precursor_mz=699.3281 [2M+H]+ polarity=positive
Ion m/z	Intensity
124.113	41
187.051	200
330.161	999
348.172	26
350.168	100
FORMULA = C18H21F2N3O2
GROUPS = amide; benzene ring; imidazole
SMILES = O=C(NCCC1CCC(F)(F)CC1)c1cccc(-n2cc[nH]c2=O)c1
INSTRUMENT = Bruker timsTOF Pro 2
COLLISION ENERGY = 40 eV
CCS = 272.7
